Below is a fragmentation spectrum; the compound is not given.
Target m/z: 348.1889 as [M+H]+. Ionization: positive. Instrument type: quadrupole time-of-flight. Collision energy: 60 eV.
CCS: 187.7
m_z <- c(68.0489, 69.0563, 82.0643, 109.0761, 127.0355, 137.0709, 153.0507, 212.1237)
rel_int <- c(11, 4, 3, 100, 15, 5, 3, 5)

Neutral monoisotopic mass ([M+H]+): 348.1889 - 1.0073 = 347.1816 Da
The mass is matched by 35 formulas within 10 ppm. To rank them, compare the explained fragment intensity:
C14H21N9O2 -0.6 ppm, 100%
C19H23F2N3O +2.0 ppm, 100%
C13H25N5O6 +3.3 ppm, 100%
No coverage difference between C19H23F2N3O and C14H21N9O2 was observed; formula = C19H23F2N3O (+2.0 ppm, RDBE 9).
MS2 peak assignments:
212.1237 C12H16F2N+, loss of C7H8N2O
153.0507 C9H7F2+, loss of C10H17N3O
137.0709 C7H9N2O+, loss of C12H15F2N
127.0355 C7H5F2+, loss of C12H19N3O
109.0761 C6H9N2+, loss of C13H15F2NO
69.0563 C4H7N+, loss of C15H17F2N2O
68.0489 C4H6N+, loss of C15H18F2N2O
Portions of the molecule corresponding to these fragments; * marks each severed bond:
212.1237 *N1CCC(Cc2cccc(F)c2F)CC1
137.0709 *C(=O)Cc1c(C)n[nH]c1C
127.0355 *Cc1cccc(F)c1F
109.0761 *Cc1c(C)n[nH]c1C
Our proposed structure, Cc1n[nH]c(C)c1CC(=O)N1CCC(Cc2cccc(F)c2F)CC1, matches the formula C19H23F2N3O.
